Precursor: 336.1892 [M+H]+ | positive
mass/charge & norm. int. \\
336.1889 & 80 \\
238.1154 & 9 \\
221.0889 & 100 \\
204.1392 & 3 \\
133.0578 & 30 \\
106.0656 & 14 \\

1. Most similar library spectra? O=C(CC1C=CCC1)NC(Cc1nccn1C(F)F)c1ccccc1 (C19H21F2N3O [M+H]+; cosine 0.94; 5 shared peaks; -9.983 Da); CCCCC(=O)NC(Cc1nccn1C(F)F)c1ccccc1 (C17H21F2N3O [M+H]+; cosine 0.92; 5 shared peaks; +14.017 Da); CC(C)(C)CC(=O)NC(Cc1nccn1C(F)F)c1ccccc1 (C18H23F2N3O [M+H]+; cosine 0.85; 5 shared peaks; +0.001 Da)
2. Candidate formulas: C18H23F2N3O (+3.0 ppm), C10H22FN9O3 (-3.1 ppm), C12H25N5O6 (+4.3 ppm), C12H26ClN7O2 (-5.2 ppm); 26 CHNOPSFCl formulas within 10 ppm
3. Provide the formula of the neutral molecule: C18H23F2N3O
4. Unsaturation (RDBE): 8
5. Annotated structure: CC(C)CCC(=O)NC(Cc1nccn1C(F)F)c1ccccc1
6. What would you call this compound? N-{2-[1-(difluoromethyl)-1H-imidazol-2-yl]-1-phenylethyl}-4-methylpentanamide
7. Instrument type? Bruker timsTOF Pro 2
8. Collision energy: 20 eV
9. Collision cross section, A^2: 183.2
